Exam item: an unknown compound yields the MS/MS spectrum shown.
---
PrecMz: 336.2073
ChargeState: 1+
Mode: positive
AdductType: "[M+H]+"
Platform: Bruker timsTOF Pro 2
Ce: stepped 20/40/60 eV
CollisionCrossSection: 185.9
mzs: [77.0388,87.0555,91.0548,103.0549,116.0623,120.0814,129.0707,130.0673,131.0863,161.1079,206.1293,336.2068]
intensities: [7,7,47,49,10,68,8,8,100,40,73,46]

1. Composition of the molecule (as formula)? C21H25N3O
2. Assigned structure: O=C(CN1CCC(c2ccncc2)C1)NC1(c2ccccc2)CCC1
